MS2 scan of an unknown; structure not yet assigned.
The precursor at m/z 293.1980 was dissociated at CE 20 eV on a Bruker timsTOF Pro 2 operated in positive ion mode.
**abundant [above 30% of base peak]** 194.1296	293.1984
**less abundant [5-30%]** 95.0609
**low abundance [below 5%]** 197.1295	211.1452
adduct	[M+H]+
neutral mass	292.1899
precursor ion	C15H25N4O2+
fragments	197.1295 C10H17N2O2+, 194.1296 C10H16N3O+, 95.0609 C5H7N2+
formula	C15H24N4O2
rdbe	6
groups	amide, methoxy, tertiary amine, pyrrolidine, pyrazole
name	5-{[(2S,4S)-4-methoxy-2-(pyrrolidine-1-carbonyl)pyrrolidin-1-yl]methyl}-1-methyl-1H-pyrazole
smiles	COC1CC(C(=O)N2CCCC2)N(Cc2ccnn2C)C1
